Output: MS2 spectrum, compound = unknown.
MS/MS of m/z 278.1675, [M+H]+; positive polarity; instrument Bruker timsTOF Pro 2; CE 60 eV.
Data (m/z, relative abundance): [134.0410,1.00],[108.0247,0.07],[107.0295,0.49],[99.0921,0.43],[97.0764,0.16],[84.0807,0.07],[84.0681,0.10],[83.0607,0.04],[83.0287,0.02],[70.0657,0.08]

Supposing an [M+H]+ ion, M works out to 278.1675 - 1.0073 = 277.1602 Da.
Within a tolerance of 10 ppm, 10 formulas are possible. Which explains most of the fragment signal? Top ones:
C12H21F2N3O2 +0.1 ppm, 37%
C15H20FN3O +4.3 ppm, 100%
C8H17F2N9 +9.8 ppm, 37%
Formula C15H20FN3O matches the most product ion signal (+4.3 ppm, 7 rings plus double bonds).
Peak-by-peak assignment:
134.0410 C8H5FN+, loss of C7H16N2O
107.0295 C7H4F+, loss of C8H17N3O
99.0921 C5H11N2+, loss of C10H10FNO
97.0764 C5H9N2+, loss of C10H12FNO
84.0807 C5H10N+, loss of C10H11FN2O
84.0681 C4H8N2+, loss of C11H13FNO
83.0607 C4H7N2+, loss of C11H14FNO
70.0657 C4H8N+, loss of C11H13FN2O
Which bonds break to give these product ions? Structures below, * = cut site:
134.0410 *Cc1ccc(F)cc1C#N
107.0295 *Cc1ccc(F)cc1*
84.0681 *N1CCN(*)CC1
83.0607 *N1CCN(*)CC1
Structure: CC(O)CN1CCN(Cc2ccc(F)cc2C#N)CC1 (C15H20FN3O).
